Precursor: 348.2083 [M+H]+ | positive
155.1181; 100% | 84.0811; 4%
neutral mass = 347.2009
formula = C19H26FN3O2
smiles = CCC(Cc1ccc(F)cc1)NC(=O)NC1CCN(C2CCC2)C1=O
name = 3-(1-cyclobutyl-2-oxopyrrolidin-3-yl)-1-[1-(4-fluorophenyl)butan-2-yl]urea
instrument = Bruker timsTOF Pro 2
collision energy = 20 eV
ccs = 179.0
